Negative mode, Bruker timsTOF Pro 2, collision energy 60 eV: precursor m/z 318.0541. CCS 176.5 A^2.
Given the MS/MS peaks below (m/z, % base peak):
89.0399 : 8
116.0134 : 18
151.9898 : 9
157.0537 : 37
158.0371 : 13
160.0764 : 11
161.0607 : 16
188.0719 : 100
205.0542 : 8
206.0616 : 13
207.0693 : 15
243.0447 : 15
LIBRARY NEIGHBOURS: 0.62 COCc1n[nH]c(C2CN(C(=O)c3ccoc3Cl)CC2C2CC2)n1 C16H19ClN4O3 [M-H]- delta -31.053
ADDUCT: [M-H]-
CANDIDATE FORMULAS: C16H14ClNO4 (+0.8 ppm), C12H15FNO6P (-2.3 ppm), C19H10FNO3 (-9.7 ppm); 75 CHNOPSFCl formulas within 10 ppm
FORMULA: C16H14ClNO4
FRAGMENTS: 207.0693 C14H9NO-; 206.0616 C14H8NO-; 205.0542 C14H7NO-; 151.9898 C7H3ClNO-; 116.0134 C7H2NO-
SMILES: COCc1cccc(C(=O)Nc2ccc(C(=O)O)c(Cl)c2)c1
